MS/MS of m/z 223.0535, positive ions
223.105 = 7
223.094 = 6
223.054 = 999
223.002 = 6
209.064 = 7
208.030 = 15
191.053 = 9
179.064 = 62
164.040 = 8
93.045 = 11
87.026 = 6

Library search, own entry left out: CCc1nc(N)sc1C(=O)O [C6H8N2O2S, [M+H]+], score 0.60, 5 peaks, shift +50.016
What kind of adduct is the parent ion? [M+H]+
Mass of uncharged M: 222.0463
Formulas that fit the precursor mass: C10H10N2O2S (-0.3 ppm), C9H12ClFO3 (+1.5 ppm), C8H4F2N6 (-1.5 ppm), C5H11ClN6S (+3.5 ppm); 8 CHNOPSFCl formulas within 5 ppm
Composition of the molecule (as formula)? C10H10N2O2S
Any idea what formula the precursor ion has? C10H11N2O2S+
In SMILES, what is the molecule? c1(-n2cccc2)nc(CC)c(C(=O)O)s1
Exam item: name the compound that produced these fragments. 4-ethyl-2-(1H-pyrrol-1-yl)-1,3-thiazole-5-carboxylic acid
Which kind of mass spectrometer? Orbitrap ID-X
Collision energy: NCE 20
